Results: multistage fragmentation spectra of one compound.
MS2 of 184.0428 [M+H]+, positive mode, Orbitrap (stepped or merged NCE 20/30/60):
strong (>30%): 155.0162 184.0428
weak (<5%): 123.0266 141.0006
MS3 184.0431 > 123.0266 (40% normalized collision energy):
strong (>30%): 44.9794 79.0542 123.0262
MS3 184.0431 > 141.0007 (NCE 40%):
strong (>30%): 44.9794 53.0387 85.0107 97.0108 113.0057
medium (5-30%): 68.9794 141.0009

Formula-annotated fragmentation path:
C8H10NO2S+ -(CH3NO2)-> C7H7S+
C8H10NO2S+ -(C2H5N)-> C6H5O2S+
{"formula": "C8H9NO2S", "smiles": "O=C(O)c1cc2c(s1)CCNC2"}
